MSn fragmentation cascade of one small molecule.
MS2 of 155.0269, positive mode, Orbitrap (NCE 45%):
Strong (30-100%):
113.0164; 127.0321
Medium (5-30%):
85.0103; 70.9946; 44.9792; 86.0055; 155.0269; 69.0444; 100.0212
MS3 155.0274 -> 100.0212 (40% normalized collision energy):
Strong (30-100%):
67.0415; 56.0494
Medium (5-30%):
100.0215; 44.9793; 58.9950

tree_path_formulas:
C6H7N2OS+ -(C2HNO)-> C4H6NS+
ADDUCT: [M+H-H2O]+
FORMULA: C6H8N2O2S
SMILES: Nc1nc(CCC(=O)O)cs1
